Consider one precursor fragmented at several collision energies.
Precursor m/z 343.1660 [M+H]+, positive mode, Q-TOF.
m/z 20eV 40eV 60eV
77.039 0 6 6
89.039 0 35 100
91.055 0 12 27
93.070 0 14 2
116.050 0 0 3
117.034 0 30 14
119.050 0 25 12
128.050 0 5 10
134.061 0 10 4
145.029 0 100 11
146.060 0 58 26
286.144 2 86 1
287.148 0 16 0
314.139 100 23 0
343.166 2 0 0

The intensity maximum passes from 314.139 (C18H20NO4+) at low energy to 89.039 (C7H5+) at high energy.
Exercise: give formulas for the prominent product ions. 314.139 C18H20NO4+, 286.144 C17H20NO3+, 146.060 C9H8NO+, 145.029 C9H5O2+, 134.061 C8H8NO+, 128.050 C9H6N+, 119.050 C8H7O+, 117.034 C8H5O+. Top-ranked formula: C19H22N2O4. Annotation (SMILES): COC(=O)C1CN(C(=O)C2CNC(=O)c3ccccc32)CC1C1CC1.
